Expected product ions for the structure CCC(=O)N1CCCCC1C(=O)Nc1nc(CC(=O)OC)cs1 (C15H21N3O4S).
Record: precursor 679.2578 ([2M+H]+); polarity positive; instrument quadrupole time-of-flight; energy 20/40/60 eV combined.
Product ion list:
**S (over 30%)** 168.102
**M (5 to 30%)** 84.080; 140.107
**W (up to 5%)** 173.035; 221.085
